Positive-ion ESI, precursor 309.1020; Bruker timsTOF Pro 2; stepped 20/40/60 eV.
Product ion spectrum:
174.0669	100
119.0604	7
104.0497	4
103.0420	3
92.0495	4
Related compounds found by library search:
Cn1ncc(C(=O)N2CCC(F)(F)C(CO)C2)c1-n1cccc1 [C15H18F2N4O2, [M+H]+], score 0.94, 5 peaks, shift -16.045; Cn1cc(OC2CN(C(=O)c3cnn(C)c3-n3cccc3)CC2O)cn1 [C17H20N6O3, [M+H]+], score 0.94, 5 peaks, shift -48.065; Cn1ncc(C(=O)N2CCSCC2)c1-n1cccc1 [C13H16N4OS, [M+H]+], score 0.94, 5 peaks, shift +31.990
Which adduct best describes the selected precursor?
[M+H]+
Candidate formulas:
C13H16N4O3S (+1.3 ppm), C8H19F3N4OS2 (-1.7 ppm), C13H16F4N2S (-7.5 ppm); 55 CHNOPSFCl formulas within 10 ppm
Molecular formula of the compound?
C13H16N4O3S
Which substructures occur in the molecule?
amide, sulfone, pyrazole
Translate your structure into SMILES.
Cn1ncc(C(=O)NC2CCS(=O)(=O)C2)c1-n1cccc1
